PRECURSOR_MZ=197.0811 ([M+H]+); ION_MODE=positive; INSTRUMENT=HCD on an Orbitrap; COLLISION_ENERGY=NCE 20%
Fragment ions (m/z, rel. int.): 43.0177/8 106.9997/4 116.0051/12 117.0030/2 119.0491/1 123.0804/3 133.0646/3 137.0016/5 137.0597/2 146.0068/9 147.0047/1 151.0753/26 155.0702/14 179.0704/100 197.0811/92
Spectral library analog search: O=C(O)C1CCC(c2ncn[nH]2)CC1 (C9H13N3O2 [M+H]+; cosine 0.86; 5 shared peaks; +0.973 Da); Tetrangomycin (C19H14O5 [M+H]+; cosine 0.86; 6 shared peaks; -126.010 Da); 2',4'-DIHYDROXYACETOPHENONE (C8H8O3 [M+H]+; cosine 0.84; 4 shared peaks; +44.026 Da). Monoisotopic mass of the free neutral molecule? 196.0736. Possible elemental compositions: C10H12O4 (+1.3 ppm), C8H14F2OS (+2.5 ppm), C7H13FO5 (-4.5 ppm). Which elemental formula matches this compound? C10H12O4. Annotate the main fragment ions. 179.0704 C10H11O3+; 155.0702 C8H11O3+; 151.0753 C9H11O2+; 133.0646 C9H9O+; 123.0804 C8H11O+; 43.0177 C2H3O+. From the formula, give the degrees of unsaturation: 5. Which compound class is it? Organooxygen compounds / Carbonyl compounds. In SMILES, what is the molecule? COc1cc(O)c(C(C)=O)c(OC)c1. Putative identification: Xanthoxylin. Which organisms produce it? Croton nepetifolius, Sebastiania schottiana and others.
